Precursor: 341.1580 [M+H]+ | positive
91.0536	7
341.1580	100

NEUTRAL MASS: 340.1511
FORMULA: C16H19F3N4O
PRECURSOR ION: C16H20F3N4O+
FRAGMENTS: 91.0536 C7H7+
SMILES: Cn1c(C(F)(F)F)nn(C2CCN(Cc3ccccc3)CC2)c1=O
INSTRUMENT: Orbitrap ID-X
COLLISION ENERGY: NCE 20%
